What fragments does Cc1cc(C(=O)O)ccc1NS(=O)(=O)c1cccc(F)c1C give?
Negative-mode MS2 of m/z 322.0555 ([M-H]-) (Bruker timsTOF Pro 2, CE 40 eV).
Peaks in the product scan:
89.040: 10 (C7H5-), 106.066: 6 (C7H8N-), 108.039: 3 (C7H5F-), 109.046: 100 (C7H6F-), 118.067: 2, 125.041: 7, 127.002: 4 (C6H4FS-), 141.990: 21 (C6H3FOS-), 149.048: 25 (C8H7NO2-), 154.997: 25 (C7H4FOS-), 172.000: 2 (C7H5FO2S-), 173.008: 62 (C7H6FO2S-), 192.082: 4, 214.104: 22, 278.067: 20 (C14H13FNO2S-), 322.057: 16 (C15H13FNO4S-)
